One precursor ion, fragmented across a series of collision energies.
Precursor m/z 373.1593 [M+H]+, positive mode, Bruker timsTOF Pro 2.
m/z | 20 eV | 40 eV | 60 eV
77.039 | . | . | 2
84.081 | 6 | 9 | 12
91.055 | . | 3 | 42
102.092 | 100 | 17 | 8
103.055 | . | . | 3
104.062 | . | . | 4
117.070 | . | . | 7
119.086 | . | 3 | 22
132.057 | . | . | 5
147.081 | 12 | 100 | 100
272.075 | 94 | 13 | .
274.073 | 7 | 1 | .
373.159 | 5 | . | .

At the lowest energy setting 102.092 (C5H12NO+) is the base peak; at the highest, 147.081 (C10H11O+) is.
{"formula": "C20H24N2O3S", "smiles": "CC(C)c1ccc(C(=O)Nc2sccc2C(=O)N2CCC(O)CC2)cc1"}
